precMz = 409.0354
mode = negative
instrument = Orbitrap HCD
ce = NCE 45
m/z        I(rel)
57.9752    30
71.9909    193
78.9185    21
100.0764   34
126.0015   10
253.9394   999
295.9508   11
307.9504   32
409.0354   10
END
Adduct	[M-H]-
Formula	C16H19BrN4O2S
Smiles	CC(C)(C)C(=O)NCCC(=O)Nc1nc(-c2ccc(Br)cn2)cs1
